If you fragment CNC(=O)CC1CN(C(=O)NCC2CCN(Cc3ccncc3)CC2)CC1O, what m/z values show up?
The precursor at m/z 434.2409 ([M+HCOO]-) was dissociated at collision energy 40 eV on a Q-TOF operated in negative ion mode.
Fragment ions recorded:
M/Z & I(rel) & Ion \\
157.0985 & 999 & C7H13N2O2- \\
139.0868 & 365 & C7H11N2O- \\
155.0830 & 81 & C7H11N2O2- \\
CCS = 214.0
